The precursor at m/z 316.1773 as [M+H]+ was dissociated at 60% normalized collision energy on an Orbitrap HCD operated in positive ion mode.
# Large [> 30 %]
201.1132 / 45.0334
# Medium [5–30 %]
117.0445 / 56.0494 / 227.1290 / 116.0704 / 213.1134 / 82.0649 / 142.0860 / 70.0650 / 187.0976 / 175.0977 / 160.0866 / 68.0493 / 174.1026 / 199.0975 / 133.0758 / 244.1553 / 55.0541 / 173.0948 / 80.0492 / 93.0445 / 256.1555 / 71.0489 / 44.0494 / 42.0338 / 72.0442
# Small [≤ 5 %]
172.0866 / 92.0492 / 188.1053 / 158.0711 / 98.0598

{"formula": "C16H21N5O2", "smiles": "COCC(=O)N1CCN(c2cc(-n3cccc3)nc(C)n2)CC1"}
